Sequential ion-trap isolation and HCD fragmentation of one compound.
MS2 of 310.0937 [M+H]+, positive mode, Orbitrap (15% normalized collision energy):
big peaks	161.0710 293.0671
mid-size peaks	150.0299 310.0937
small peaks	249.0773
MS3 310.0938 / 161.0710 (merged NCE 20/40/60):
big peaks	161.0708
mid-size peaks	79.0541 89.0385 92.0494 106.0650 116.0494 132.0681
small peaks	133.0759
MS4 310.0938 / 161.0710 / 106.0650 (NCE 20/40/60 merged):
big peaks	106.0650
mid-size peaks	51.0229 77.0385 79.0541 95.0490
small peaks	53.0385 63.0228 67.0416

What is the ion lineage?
C15H12N5O3+, minus C6H3N3O2 gives C9H9N2O+, minus C2HNO gives C7H8N+
Question: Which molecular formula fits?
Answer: C15H11N5O3
Question: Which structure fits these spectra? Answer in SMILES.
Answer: NC(=O)c1nccnc1C(=O)Nc1cccc(-c2ncco2)c1
